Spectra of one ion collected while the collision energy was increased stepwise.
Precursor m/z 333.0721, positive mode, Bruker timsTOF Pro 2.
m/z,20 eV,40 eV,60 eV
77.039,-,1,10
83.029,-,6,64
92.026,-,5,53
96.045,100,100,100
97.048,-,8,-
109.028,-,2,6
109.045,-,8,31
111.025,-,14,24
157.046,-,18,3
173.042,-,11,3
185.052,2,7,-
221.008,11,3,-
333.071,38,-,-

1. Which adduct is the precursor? [M+H]+
2. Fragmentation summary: 221.008 C8H7F2O3S+, 157.046 C8H7F2O+, 109.045 C7H6F+, 96.045 C5H6NO+, 92.026 C6H4O+, 77.039 C6H5+
3. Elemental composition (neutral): C13H14F2N2O4S
4. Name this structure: 4-(2,2-difluoroethoxy)-N-[(5-methyl-1,3-oxazol-2-yl)methyl]benzene-1-sulfonamide
5. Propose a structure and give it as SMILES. Cc1cnc(CNS(=O)(=O)c2ccc(OCC(F)F)cc2)o1
